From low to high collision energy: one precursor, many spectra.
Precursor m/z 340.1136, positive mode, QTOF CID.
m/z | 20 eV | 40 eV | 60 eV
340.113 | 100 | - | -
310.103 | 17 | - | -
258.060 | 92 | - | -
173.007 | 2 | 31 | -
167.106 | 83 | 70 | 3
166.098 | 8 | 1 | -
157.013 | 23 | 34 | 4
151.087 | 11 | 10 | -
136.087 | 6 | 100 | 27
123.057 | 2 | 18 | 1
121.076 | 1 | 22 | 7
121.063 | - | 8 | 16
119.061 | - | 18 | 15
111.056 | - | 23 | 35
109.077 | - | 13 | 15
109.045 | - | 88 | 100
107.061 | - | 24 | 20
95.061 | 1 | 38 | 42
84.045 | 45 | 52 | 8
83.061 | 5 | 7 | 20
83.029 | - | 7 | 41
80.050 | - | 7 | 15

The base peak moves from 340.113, C15H19FN3O3S+, at the lowest energy to 109.045, C7H6F+, at the highest.
Question: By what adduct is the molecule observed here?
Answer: [M+H]+
Question: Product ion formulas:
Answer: 310.103 C14H17FN3O2S+; 258.060 C11H13FNO3S+; 173.007 C7H6FO2S+; 157.013 C7H6FOS+; 136.087 C7H10N3+; 121.076 C7H9N2+; 119.061 C7H7N2+; 109.045 C7H6F+
Question: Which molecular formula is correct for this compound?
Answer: C15H18FN3O3S
Question: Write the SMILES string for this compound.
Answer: Cc1ccc(F)c(S(=O)(=O)NC2CCOC2c2cnn(C)c2)c1
